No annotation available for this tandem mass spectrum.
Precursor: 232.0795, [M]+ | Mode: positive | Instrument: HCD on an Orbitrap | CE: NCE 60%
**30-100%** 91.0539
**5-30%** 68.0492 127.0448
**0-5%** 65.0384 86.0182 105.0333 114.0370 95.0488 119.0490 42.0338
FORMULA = C13H14NOS+
SMILES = Cc1sc[n+](CC(=O)c2ccccc2)c1C
NAME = Alagebrium
